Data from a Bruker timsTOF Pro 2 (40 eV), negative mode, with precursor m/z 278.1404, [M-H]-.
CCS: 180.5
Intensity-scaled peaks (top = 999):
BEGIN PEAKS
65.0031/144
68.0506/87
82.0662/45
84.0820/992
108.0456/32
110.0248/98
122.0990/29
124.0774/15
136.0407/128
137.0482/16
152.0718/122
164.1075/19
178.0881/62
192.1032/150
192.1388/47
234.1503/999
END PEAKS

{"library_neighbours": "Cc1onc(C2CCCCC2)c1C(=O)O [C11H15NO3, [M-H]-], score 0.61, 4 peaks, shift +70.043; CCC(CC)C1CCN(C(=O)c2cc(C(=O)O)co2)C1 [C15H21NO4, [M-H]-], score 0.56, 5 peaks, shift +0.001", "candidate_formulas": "C8H18F5N5 (-2.0 ppm), C15H21NO4 (+2.2 ppm), C8H18FN7O3 (+7.7 ppm); 14 CHNOPSFCl formulas within 10 ppm", "formula": "C15H21NO4", "smiles": "CC(C)N(C(=O)c1cc(C(=O)O)co1)C1CC(C)(C)C1"}
